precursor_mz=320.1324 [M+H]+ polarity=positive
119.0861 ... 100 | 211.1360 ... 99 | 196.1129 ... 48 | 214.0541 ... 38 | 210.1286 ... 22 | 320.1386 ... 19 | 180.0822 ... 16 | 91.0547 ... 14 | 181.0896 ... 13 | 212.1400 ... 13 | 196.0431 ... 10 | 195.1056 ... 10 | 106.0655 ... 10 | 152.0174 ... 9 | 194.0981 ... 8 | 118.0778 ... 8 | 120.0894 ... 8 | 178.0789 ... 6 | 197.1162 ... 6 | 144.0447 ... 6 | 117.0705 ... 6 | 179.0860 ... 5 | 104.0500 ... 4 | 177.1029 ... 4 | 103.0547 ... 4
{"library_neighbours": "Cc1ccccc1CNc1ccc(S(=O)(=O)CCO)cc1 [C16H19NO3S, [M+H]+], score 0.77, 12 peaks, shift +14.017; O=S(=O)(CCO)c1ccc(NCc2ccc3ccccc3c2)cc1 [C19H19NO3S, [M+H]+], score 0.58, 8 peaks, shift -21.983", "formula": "C17H21NO3S", "fragments": "214.0541 C9H12NO3S+, 211.1360 C15H17N+, 210.1286 C15H16N+, 196.1129 C14H14N+, 119.0861 C9H11+", "diagnostic_ions": "91.0547 = benzyl/tropylium", "rdbe": "8", "smiles": "Cc1cc(C)cc(CNc2ccc(S(=O)(=O)CCO)cc2)c1", "instrument": "Bruker timsTOF Pro 2", "collision_energy": "20/40/60 eV combined", "ccs": "182.6"}
